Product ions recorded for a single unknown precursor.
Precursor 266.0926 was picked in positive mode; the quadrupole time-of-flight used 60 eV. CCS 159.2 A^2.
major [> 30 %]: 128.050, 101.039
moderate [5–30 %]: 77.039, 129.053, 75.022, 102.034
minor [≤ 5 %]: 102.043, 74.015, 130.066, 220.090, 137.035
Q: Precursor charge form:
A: [M+H]+
Q: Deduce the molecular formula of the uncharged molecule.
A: C15H11N3O2
Q: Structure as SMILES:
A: O=C(Nc1cnccc1O)c1nccc2ccccc12
